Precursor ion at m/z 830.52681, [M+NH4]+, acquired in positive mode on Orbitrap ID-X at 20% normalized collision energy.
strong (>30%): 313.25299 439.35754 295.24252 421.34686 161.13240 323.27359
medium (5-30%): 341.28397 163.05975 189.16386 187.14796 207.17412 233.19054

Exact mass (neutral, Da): 812.4922. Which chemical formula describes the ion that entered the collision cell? C43H76NO14+. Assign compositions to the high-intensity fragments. 439.35754 C30H47O2+, 313.25299 C22H33O+, 295.24252 C22H31+. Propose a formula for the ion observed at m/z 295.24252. C22H31+. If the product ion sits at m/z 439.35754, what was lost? C13H29NO12. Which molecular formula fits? C43H72O14. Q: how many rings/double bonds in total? 8. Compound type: Steroids and steroid derivatives / Steroidal glycosides. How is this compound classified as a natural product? Terpenoids / Triterpenoids / Cucurbitane triterpenoids. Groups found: alcohol, methoxy, glycoside, steroid-type tetracycle. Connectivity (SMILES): COC1C=C2C(CCC(OC3OC(CO)C(O)C(O)C3O)C2(C)C)C2(C)CCC3(C)C(C(C)C(O)C(C=C(C)C)OC4OC(CO)C(O)C(O)C4O)CCC3(C)C12. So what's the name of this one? Karaviloside V.
